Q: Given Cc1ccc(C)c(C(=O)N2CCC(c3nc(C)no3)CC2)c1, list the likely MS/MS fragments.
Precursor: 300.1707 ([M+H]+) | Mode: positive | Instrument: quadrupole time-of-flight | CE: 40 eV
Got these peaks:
#mz,Intensity,assignment
77.039,8,C6H5+
79.055,10,
103.055,8,C8H7+
105.071,100,C8H9+
133.066,92,C9H9O+
Ion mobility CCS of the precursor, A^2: 174.6
